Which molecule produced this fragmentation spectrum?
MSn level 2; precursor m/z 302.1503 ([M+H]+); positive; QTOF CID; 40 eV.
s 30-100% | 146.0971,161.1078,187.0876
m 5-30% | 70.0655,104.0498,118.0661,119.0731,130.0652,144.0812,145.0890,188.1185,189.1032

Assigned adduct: [M+H]+. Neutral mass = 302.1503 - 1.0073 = 301.1430 Da.
The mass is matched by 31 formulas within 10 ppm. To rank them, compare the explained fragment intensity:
C16H19N3O3 +1.3 ppm, 100%
C10H20N7O2P +4.7 ppm, 100%
C9H16FN9O2 +6.4 ppm, 100%
C9H25ClN5O2P -1.4 ppm, 89%
C14H18F3N3O +9.4 ppm, 80%
Tie-break: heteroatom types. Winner C16H19N3O3 (+1.3 ppm, RDBE 9); runner-up C10H20N7O2P needs more element kinds.
Assigned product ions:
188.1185 C11H14N3+, loss of C5H6O3
146.0971 C10H12N+, loss of C6H8N2O3
145.0890 C10H11N+, loss of C6H9N2O3
144.0812 C10H10N+, loss of C6H10N2O3
130.0652 C9H8N+, loss of C7H12N2O3
119.0731 C8H9N+, loss of C8H11N2O3
118.0661 C8H8N+, loss of C8H12N2O3
104.0498 C7H6N+, loss of C9H14N2O3
70.0655 C4H8N+, loss of C12H12N2O3
Interpreted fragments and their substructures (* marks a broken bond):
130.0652 *CCCN(*)c1ccccc1
119.0731 *CCN(*)c1ccccc1
118.0661 *CCN(*)c1ccccc1
104.0498 *CN(*)c1ccccc1
The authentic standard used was 3-(2-oxo-5-propyl-2,3-dihydro-1,3,4-oxadiazol-3-yl)-1-phenylpiperidin-2-one, C16H19N3O3, SMILES c1(N2CCCC(n3nc(CCC)oc3=O)C2=O)ccccc1.
